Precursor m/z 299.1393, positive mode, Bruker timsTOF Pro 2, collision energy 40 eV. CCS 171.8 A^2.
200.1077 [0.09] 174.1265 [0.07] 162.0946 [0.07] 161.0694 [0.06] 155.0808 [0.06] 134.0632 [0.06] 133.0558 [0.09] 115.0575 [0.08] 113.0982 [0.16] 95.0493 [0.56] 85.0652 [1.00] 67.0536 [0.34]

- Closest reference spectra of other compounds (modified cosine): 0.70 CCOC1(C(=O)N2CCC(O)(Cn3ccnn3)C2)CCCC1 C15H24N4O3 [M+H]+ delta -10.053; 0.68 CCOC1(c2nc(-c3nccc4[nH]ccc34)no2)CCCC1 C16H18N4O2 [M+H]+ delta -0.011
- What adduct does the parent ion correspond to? [M+H]+
- Best-fit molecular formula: C17H18N2O3
- Which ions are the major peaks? 113.0982 C7H13O+; 95.0493 C6H7O+; 85.0652 C5H9O+; 67.0536 C5H7+
- RDBE: 10
- Connectivity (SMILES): CCOC1(c2nc(-c3cc4ccccc4o3)no2)CCCC1
